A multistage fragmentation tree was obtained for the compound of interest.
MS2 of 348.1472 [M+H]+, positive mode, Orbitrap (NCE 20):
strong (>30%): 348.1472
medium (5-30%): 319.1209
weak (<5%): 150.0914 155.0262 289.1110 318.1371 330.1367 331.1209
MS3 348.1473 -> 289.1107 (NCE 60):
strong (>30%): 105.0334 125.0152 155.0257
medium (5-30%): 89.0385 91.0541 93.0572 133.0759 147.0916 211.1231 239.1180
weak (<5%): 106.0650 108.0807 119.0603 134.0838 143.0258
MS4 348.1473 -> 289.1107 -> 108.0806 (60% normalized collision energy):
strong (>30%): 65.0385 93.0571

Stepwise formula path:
C18H23ClN3O2+ -(C2H5NO)-> C16H18ClN2O+ -(C9H8ClNO)-> C7H10N+
FORMULA: C18H22ClN3O2
SMILES: O1CCC2(CC1)NCCc1c2ncn1Cc1cccc(OC)c1Cl
